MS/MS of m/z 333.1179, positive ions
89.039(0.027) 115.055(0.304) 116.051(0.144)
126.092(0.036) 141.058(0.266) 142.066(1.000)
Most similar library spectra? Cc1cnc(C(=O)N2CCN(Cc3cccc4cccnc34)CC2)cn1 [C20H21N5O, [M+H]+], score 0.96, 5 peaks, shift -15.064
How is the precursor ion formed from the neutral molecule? [M+H]+
Monoisotopic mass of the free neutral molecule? 332.1096
Neutral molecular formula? C19H16N4S
Elemental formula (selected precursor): C19H17N4S+
Structural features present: thioether, benzene ring, pyridine
What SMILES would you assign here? Cc1ccc(-c2nnc(SCc3cccc4cccnc34)[nH]2)cc1
Which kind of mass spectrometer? Bruker timsTOF Pro 2
Collision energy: 60 eV
CCS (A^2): 177.9
